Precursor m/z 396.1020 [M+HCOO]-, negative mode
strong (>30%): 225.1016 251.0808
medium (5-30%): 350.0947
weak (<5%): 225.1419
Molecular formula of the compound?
C19H17N3O2S
Which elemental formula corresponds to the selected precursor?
C20H18N3O4S-
Rings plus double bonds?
13
Substructure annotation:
amide, urea, benzene ring, thiophene
Annotated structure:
c1cccc(C)c1C(=O)Nc1ccccc1NC(=O)Nc1cccs1
Which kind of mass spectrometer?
Orbitrap ID-X
CE:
NCE 20
